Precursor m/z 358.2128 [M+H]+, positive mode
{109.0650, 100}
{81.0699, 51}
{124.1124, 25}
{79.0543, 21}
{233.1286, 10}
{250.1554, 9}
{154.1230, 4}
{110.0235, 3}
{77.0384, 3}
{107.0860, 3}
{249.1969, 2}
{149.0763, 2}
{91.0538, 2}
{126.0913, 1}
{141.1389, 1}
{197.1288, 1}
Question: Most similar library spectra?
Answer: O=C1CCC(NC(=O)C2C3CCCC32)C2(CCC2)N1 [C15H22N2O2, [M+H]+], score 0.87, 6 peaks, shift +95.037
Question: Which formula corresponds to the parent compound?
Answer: C20H27N3O3
Question: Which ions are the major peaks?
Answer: 124.1124 C8H14N+; 109.0650 C7H9O+; 81.0699 C6H9+
Question: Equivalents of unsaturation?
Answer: 9
Question: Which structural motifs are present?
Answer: amide, piperidine
Question: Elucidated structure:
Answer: C1C(NC(=O)C2C3CCCC32)CC2(CCC2)CN1C(=O)Cc1ccon1
Question: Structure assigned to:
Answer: N-{6-[2-(1,2-oxazol-3-yl)acetyl]-6-azaspiro[3.5]nonan-8-yl}bicyclo[3.1.0]hexane-6-carboxamide
Question: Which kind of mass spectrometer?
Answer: Bruker timsTOF Pro 2
Question: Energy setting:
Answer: 40 eV
Question: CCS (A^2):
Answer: 188.5
